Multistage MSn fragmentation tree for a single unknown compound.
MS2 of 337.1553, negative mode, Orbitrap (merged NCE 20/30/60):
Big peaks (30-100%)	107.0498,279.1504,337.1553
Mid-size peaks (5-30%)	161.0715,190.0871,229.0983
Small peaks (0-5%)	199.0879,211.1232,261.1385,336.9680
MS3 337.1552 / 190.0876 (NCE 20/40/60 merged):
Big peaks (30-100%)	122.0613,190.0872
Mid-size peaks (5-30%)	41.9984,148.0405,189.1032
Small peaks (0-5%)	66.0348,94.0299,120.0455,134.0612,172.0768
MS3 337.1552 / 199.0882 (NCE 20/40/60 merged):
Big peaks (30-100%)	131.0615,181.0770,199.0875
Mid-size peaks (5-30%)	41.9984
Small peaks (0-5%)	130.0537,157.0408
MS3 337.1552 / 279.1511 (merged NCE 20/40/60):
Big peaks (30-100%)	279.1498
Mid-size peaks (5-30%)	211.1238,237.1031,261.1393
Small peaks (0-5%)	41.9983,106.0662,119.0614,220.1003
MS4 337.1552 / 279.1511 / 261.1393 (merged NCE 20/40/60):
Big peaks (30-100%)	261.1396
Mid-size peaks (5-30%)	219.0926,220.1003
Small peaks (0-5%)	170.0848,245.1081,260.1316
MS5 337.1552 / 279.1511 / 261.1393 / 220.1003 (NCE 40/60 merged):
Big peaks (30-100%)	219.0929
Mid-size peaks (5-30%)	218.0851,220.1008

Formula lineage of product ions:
C20H21N2O3-, minus C8H10O2 gives C12H11N2O-
C20H21N2O3-, minus C2H2O2 gives C18H19N2O-, minus H2O gives C18H17N2-, minus C3H5 gives C15H12N2-
Determine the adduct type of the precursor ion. [M-H]-. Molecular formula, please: C20H22N2O3. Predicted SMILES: Cc1cccc(OCC(=O)Nc2cccc(NC(=O)C3CC3)c2C)c1.
